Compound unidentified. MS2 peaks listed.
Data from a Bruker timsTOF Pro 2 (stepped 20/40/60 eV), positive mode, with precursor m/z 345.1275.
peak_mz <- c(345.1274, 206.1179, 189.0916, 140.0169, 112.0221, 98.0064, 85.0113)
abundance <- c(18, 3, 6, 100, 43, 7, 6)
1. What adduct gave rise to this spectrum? [M+H]+
2. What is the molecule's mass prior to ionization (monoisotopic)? 344.1195
3. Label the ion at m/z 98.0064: C4H4NS+
4. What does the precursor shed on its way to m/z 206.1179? C6H5NOS
5. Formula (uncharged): C18H20N2O3S
6. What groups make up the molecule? amide; benzene ring; pyrrolidine; thiazole
7. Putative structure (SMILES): O=C(CCc1cscn1)N1CCCC1c1cccc2c1OCCO2
